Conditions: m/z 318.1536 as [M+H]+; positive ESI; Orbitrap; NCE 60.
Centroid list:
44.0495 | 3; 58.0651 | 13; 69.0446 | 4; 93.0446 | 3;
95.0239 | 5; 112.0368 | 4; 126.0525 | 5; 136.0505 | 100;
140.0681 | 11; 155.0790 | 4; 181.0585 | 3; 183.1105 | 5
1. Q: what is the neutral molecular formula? C13H18F3N5O
2. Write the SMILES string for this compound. Cc1nccc(NC(=O)N2CCCN(CC(F)(F)F)CC2)n1
